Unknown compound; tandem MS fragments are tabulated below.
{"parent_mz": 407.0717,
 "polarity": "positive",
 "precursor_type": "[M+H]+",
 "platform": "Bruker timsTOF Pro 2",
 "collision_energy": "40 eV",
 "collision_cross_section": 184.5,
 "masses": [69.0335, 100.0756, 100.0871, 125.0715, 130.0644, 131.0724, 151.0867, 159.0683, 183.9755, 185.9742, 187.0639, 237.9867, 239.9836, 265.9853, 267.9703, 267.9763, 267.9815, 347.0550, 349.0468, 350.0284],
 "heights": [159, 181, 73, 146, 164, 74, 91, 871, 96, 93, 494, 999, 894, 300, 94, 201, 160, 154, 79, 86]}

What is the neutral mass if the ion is [M+H]+? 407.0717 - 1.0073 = 406.0644 Da.
Allowing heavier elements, C17H19BrN4O3 fits at +0.9 ppm (RDBE 10).
Fragment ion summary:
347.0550 C15H16BrN4O+, loss of C2H4O2
237.9867 C10H9BrNO+, loss of C7H11N3O2
187.0639 C9H7N4O+, loss of C8H13BrO2
159.0683 C8H7N4+, loss of C9H13BrO3
130.0644 C9H8N+, loss of C8H12BrN3O3
100.0756 C5H10NO+, loss of C12H10BrN3O2
69.0335 C4H5O+, loss of C13H15BrN4O2
Identified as CC(=O)NC(C)(C)c1noc(C2CCN(c3ccccc3Br)C2=O)n1 (molecular formula C17H19BrN4O3).
